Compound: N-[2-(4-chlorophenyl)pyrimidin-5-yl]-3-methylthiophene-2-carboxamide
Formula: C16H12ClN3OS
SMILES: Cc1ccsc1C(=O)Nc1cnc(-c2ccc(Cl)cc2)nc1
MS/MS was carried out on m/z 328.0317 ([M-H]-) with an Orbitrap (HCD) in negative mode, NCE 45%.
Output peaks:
70.9955 5
97.0111 100 C5H5S-
204.0326 3 C10H7ClN3-
230.0118 30 C11H5ClN3O-
328.0308 9 C16H11ClN3OS-
